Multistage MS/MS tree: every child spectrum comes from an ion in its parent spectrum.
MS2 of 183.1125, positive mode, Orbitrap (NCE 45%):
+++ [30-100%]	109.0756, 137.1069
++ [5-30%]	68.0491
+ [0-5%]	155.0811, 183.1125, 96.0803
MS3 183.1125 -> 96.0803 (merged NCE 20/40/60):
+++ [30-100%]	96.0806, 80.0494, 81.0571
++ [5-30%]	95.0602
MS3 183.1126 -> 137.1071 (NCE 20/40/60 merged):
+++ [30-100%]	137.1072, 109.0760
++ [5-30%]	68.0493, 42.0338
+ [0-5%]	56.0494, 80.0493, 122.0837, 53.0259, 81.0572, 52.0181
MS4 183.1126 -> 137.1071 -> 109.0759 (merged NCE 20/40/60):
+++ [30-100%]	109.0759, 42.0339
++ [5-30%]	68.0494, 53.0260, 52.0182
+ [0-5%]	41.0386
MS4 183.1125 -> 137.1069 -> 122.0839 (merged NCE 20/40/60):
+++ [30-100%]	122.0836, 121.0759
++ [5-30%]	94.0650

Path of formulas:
C9H15N2O2+ -(CH2O2)-> C8H13N2+ -(C2H4)-> C6H9N2+
C9H15N2O2+ -(CH2O2)-> C8H13N2+ -(CH3)-> C7H10N2+
1. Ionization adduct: [M+H]+
2. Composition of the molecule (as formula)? C9H14N2O2
3. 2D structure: CCn1nc(C)c(CC(=O)O)c1C
4. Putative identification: (1-ethyl-3,5-dimethyl-1H-pyrazol-4-yl)acetic acid
